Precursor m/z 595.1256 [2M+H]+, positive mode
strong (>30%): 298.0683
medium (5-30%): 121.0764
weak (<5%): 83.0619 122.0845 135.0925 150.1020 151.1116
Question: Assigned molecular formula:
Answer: C12H15N3O2S2
Question: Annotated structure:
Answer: O=S(=O)(NCC1CCn2ccnc2C1)c1cccs1
Question: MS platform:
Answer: Bruker timsTOF Pro 2
Question: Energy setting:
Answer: 60 eV
Question: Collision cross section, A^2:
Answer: 279.9
